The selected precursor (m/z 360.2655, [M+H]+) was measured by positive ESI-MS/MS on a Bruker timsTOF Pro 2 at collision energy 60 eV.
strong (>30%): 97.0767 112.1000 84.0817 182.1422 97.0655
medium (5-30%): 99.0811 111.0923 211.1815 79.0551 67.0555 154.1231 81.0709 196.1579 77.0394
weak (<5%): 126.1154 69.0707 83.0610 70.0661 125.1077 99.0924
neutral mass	359.2573
precursor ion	C21H34N3O2+
fragments	112.1000 C6H12N2+, 97.0767 C5H9N2+, 84.0817 C5H10N+
formula	C21H33N3O2
rdbe	7
groups	amide; tertiary amine; benzene ring; piperazine
smiles	CCc1ccccc1NC(=O)C(C)N1CCN(CC2CCOCC2)CC1
